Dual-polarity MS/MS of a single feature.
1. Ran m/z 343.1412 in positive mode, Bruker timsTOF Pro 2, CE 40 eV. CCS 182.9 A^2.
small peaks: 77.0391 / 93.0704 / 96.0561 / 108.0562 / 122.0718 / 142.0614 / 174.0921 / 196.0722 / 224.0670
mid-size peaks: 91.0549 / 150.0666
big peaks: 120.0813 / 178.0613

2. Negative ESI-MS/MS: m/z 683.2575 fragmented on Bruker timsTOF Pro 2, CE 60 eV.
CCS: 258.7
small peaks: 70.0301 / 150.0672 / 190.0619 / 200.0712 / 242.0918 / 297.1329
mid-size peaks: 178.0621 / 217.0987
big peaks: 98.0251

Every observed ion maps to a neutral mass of 342.1339 from 343.1412 as [M+H]+; 342.1324 from 683.2575 as [2M-H]-.
{"formula": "C17H18N4O4", "fragments": "from the [M+H]+ precursor, 196.0722 C8H10N3O3+, 178.0613 C8H8N3O2+, 150.0666 C7H8N3O+, 120.0813 C8H10N+, 91.0549 C7H7+", "smiles": "Cc1ccc(N2CC(C(=O)Nc3ccn(CC(=O)O)n3)CC2=O)cc1"}
